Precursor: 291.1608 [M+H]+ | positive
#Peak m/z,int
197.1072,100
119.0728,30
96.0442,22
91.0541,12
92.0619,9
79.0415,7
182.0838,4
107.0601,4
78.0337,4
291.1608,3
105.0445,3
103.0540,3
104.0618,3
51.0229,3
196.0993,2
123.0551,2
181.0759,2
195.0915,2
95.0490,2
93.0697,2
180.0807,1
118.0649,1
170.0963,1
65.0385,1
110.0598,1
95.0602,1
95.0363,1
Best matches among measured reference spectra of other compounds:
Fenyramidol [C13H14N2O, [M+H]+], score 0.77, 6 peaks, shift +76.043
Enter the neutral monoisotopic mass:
290.1531
Which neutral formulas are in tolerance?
C15H27FS2 (-1.0 ppm), C18H18N4 (+1.3 ppm), C14H23FO5 (+2.0 ppm), C15H19FN4O (-2.6 ppm); 8 CHNOPSFCl formulas within 5 ppm
Formula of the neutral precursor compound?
C18H18N4
What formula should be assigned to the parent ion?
C18H19N4+
Annotate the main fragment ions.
197.1072 C13H13N2+, 182.0838 C12H10N2+, 119.0728 C8H9N+, 107.0601 C6H7N2+, 92.0619 C7H8+, 91.0541 C7H7+, 79.0415 C5H5N+, 78.0337 C5H4N+
Which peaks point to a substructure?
91.0541 = benzyl/tropylium
Molecular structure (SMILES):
c1ccc(NCc2ccc(CNc3ccccn3)cc2)nc1
Instrument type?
Orbitrap ID-X, MSn scans merged into one pseudo-MS2
Collision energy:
NCE 20/30/40/60 merged
